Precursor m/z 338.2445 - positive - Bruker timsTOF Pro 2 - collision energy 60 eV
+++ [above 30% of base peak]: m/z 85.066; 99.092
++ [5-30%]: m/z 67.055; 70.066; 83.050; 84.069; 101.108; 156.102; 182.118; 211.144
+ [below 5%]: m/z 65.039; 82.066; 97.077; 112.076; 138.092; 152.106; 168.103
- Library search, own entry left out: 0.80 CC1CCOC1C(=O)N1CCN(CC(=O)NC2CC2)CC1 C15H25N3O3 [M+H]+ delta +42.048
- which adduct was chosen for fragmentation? [M+H]+
- Possible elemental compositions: C18H31N3O3 (+2.0 ppm), C16H33F2N3S (+2.7 ppm), C18H31F4N (-6.0 ppm), C11H28FN9O2 (+6.6 ppm), C18H34ClF2N (+7.2 ppm); 17 CHNOPSFCl formulas within 10 ppm
- Candidate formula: C18H31N3O3
- Assigned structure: C1CCN(C(=O)CN2CCN(C(=O)C3CCOCC3)CC2)C(C)C1
